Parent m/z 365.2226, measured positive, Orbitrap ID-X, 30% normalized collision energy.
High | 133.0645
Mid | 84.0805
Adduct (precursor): [M+H]+. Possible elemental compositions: C23H28N2O2 (+0.7 ppm), C17H34Cl2N4 (-2.0 ppm), C13H29FN8OS (-4.3 ppm); 18 CHNOPSFCl formulas within 5 ppm. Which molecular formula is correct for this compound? C23H28N2O2. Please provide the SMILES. Cc1cccc(C(=O)NC2(C)CCN(C(=O)c3cccc(C)c3C)C2)c1C.
